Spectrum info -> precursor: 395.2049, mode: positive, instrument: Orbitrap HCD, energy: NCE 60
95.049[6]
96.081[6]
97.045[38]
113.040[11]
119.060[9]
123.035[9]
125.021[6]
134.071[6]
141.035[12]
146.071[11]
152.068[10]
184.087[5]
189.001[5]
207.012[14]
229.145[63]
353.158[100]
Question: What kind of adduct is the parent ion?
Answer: [M+H]+
Question: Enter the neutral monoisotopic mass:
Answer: 394.1980
Question: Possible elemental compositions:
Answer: C18H22N10O (-0.5 ppm), C20H25F3N4O (-1.1 ppm), C16H31ClN4O5 (-1.7 ppm), C17H32ClFN4OS (+1.7 ppm), C21H30O7 (-3.9 ppm); 35 CHNOPSFCl formulas within 5 ppm
Question: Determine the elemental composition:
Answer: C20H25F3N4O
Question: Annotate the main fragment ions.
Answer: 353.158 C17H20F3N4O+; 229.145 C13H17N4+; 146.071 C8H8N3+
Question: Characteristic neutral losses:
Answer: C3H6 (propene) to 353.158
Question: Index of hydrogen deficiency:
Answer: 9
Question: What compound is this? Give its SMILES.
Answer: n1c(N2CC3CN(C(=O)CCC(F)(F)F)CC3C2)n(C(C)C)c2ccccc12
Question: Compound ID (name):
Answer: 4,4,4-trifluoro-1-{5-[1-(propan-2-yl)-1H-1,3-benzodiazol-2-yl]-octahydropyrrolo[3,4-c]pyrrol-2-yl}butan-1-one
